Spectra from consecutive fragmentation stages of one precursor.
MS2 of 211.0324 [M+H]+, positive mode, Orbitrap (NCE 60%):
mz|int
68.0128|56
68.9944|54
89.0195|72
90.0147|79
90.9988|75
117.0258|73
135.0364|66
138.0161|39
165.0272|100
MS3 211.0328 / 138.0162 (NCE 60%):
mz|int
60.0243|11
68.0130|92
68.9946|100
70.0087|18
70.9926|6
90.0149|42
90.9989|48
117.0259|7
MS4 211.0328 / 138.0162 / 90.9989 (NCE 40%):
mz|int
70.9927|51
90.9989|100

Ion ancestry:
C6H6F3N2O3+, minus C2H3NO2 gives C4H3F3NO+, minus CH2FN gives C3HF2O+
What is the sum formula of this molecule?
C6H5F3N2O3
Common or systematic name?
2-[5-oxo-3-(trifluoromethyl)-4,5-dihydro-1H-pyrazol-1-yl]acetic acid
Which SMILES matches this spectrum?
O=C(O)CN1N=C(C(F)(F)F)CC1=O
